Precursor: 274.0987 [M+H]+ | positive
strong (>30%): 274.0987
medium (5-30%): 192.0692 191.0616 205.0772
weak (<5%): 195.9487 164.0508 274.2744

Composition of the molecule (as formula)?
C14H12FN3O2
The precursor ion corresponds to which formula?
C14H13FN3O2+
Fragment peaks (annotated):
205.0772 C11H10FN2O+, 192.0692 C10H9FN2O+, 191.0616 C10H8FN2O+
What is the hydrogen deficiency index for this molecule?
10
Assigned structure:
Cn1nccc1-c1ccc(F)cc1OCc1ccon1
Which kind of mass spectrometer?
Orbitrap ID-X
Collision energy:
NCE 20
